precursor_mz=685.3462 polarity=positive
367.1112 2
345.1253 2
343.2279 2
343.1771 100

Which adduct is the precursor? [2M+H]+. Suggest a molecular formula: C18H22N4O3. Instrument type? Bruker timsTOF Pro 2. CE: 20 eV. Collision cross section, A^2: 249.8.
